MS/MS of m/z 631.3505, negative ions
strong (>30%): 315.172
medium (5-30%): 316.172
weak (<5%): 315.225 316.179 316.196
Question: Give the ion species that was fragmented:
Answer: [2M-H]-
Question: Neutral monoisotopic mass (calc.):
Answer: 316.1787
Question: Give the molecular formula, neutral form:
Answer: C18H24N2O3
Question: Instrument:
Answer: Bruker timsTOF Pro 2
Question: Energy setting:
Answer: 20 eV
Question: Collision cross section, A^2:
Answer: 247.9
